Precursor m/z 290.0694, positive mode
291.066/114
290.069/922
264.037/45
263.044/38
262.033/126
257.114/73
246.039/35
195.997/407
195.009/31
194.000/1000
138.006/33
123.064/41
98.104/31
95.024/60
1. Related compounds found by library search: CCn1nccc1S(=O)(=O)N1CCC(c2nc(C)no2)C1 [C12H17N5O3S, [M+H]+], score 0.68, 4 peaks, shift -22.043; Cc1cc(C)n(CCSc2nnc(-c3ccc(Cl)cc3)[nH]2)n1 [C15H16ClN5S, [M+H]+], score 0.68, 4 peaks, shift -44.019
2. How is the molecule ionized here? [M+H-CH3OH]+
3. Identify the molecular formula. C15H16ClN3O3
4. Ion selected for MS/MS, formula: C14H13ClN3O2+
5. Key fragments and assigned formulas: 263.044 C12H10ClN3O2+; 194.000 C9H5ClNO2+; 95.024 C4H3N2O+
6. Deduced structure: C(C)n1nccc1C(=O)Nc1c(C)cc(Cl)cc1C(=O)OC
7. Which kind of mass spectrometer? Bruker timsTOF Pro 2
8. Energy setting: 20 eV
9. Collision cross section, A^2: 161.4
